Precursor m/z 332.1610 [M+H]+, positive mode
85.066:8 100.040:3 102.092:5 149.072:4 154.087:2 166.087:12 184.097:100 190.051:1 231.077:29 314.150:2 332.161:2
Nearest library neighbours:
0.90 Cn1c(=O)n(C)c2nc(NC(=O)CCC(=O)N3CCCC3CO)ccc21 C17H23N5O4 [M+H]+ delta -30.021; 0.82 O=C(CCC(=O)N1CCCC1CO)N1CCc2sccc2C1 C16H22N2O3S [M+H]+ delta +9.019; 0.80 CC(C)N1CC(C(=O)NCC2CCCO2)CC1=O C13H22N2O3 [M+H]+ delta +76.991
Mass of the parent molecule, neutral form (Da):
331.1532
Which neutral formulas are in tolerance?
C17H21N3O4 (+1.6 ppm), C16H26ClNO4 (-4.0 ppm), C15H26FN3S2 (-4.5 ppm), C16H24F2NO2P (+7.4 ppm); 43 CHNOPSFCl formulas within 10 ppm
What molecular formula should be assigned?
C17H21N3O4
What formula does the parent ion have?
C17H22N3O4+
Proper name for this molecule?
N-(2-methyl-1,3-benzoxazol-5-yl)-N'-[(oxolan-2-yl)methyl]butanediamide
What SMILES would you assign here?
Cc1nc2cc(NC(=O)CCC(=O)NCC3CCCO3)ccc2o1
Instrument:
Bruker timsTOF Pro 2
Energy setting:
20 eV
Collision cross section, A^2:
188.4
